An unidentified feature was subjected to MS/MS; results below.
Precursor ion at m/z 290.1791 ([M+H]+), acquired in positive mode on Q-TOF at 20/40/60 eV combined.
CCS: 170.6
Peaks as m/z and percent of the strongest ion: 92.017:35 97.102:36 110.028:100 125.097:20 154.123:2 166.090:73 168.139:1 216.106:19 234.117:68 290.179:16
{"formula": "C14H27NO3S", "smiles": "CC(C)(C)S(=O)(=O)CCNC(=O)CC1CCCCC1"}
